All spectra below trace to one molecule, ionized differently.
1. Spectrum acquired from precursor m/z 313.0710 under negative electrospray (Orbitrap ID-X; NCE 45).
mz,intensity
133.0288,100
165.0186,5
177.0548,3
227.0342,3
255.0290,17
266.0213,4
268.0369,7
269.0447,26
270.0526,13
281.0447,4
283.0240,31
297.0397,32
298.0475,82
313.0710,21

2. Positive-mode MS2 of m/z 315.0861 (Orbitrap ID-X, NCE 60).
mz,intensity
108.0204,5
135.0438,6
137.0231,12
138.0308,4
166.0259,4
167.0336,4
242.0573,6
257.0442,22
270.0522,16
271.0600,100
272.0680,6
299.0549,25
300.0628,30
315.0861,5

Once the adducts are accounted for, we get 314.0783 from 313.0710 as [M-H]-; 314.0788 from 315.0861 as [M+H]+.
- What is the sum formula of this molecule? C17H14O6
- Main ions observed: from the [M+H]+ precursor, 300.0628 C16H12O6+; 299.0549 C16H11O6+; 271.0600 C15H11O5+; 270.0522 C15H10O5+; 257.0442 C14H9O5+
- Class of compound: Phenylpropanoids and polyketides / Flavonoids
- SMILES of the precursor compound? COc1cc(OC)c2c(=O)cc(-c3ccc(O)c(O)c3)oc2c1
- Annotated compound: 5,7-Dimethoxyluteolin
